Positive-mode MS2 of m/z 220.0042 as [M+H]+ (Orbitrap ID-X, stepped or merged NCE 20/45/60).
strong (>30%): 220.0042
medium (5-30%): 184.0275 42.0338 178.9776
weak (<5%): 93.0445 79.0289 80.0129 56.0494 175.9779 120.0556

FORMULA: C7H7Cl2N3O
NAME: 5,8-DICHLORO-3,4-DIHYDRO-4-METHYL-2H-PYRIDAZINO[4,5-B][1,4]OXAZINE
SMILES: CN1CCOc2c(Cl)nnc(Cl)c21
